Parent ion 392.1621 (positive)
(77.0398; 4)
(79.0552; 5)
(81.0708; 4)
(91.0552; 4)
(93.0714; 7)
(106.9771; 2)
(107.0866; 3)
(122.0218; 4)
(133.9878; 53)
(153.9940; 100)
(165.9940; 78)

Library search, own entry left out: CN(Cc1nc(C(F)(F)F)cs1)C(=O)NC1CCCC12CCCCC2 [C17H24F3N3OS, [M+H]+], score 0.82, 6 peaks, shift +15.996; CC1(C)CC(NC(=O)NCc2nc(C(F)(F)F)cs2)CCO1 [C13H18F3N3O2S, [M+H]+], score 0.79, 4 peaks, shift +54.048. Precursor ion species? [M+H]+. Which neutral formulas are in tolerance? C17H24F3N3O2S (+1.8 ppm), C12H25ClF3N7S (+4.0 ppm), C18H23FN5O2P (-6.4 ppm), C15H32F2NO2PS2 (-8.2 ppm), C21H27Cl2N3 (-8.6 ppm); 110 CHNOPSFCl formulas within 10 ppm. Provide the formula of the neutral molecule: C17H24F3N3O2S. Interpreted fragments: 165.9940 C5H3F3NS+, 153.9940 C4H3F3NS+, 81.0708 C6H9+. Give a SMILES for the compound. CN(Cc1nc(C(F)(F)F)cs1)C(=O)NC1CCOC2(CCCCC2)C1. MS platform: Bruker timsTOF Pro 2. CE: 60 eV. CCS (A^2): 184.3.
